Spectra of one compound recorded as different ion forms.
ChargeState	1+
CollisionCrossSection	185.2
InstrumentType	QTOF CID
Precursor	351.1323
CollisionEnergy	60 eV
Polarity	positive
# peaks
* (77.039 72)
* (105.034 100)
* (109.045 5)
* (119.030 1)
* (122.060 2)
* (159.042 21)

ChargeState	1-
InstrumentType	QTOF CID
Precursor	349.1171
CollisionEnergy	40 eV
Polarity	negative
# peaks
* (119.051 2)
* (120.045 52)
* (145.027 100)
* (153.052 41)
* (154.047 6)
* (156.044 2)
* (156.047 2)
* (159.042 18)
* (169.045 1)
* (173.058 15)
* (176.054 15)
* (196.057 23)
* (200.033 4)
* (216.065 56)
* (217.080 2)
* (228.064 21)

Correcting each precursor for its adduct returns 350.1250 from 351.1323 as [M+H]+; 350.1244 from 349.1171 as [M-H]-.
What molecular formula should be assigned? C18H17F3N2O2
Can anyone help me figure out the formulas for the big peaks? from the [M-H]- precursor, 228.064 C11H9F3NO-, 216.065 C10H9F3NO-, 159.042 C8H6F3-, 145.027 C7H4F3-, 120.045 C7H6NO-
Write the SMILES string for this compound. O=C(CCNC(=O)c1ccccc1)NCc1cccc(C(F)(F)F)c1
